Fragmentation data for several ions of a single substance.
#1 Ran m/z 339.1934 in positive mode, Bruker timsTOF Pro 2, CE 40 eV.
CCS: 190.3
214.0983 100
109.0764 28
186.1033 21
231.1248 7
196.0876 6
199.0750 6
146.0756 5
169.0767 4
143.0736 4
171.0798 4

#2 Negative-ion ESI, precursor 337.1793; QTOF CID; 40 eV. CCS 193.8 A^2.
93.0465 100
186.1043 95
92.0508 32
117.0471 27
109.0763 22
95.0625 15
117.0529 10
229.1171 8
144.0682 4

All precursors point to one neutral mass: 338.1861 from 339.1934 as [M+H]+; 338.1866 from 337.1793 as [M-H]-.
1. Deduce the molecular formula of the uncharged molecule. C18H22N6O
2. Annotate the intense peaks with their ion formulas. from the [M+H]+ precursor, 231.1248 C12H15N4O+; 214.0983 C12H12N3O+; 196.0876 C12H10N3+; 186.1033 C11H12N3+; 109.0764 C6H9N2+
3. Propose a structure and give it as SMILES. Cc1nc(CNC(=O)c2cnn(-c3ccccn3)c2C(C)C)[nH]c1C
